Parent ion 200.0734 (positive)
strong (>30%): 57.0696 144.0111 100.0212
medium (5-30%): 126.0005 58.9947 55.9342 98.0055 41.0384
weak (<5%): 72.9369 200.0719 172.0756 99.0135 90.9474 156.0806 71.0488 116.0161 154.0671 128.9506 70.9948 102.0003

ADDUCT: [M+H]+
CANDIDATE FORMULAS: C4H14ClN5S (+1.4 ppm), C6H11F2NO4 (+2.6 ppm), C9H13NO2S (-2.9 ppm), C7H7F2N5 (-4.2 ppm)
FORMULA: C9H13NO2S
RDBE: 4
SMILES: CC(C)(C)Cc1ncc(C(=O)O)s1
INSTRUMENT: Orbitrap ID-X
COLLISION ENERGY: NCE 45%
